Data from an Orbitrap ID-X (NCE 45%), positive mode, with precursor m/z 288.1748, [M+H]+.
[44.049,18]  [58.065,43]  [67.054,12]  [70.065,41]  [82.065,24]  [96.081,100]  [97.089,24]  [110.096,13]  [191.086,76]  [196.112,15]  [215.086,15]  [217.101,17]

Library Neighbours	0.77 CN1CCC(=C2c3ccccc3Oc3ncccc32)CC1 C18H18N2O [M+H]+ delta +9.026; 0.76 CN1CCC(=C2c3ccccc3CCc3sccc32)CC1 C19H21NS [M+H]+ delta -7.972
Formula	C21H21N
Fragments	217.101 C17H13+; 191.086 C15H11+; 97.089 C6H11N+; 96.081 C6H10N+; 82.065 C5H8N+; 70.065 C4H8N+; 58.065 C3H8N+; 44.049 C2H6N+
Class	Benzenoids / Dibenzocycloheptenes
Name	Cyproheptadine
Smiles	c1cccc2c1C=Cc1ccccc1C2=C1CCN(C)CC1
